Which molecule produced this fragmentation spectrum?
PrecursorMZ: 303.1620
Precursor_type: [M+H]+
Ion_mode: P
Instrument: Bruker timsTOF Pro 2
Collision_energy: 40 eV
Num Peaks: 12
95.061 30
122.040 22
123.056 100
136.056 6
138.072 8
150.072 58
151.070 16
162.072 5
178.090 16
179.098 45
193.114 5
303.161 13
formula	C16H19FN4O
name	1-[4-(4-fluorophenyl)piperazin-1-yl]-2-(2-methyl-1H-imidazol-1-yl)ethan-1-one
smiles	C1CN(C(=O)Cn2ccnc2C)CCN1c1ccc(F)cc1
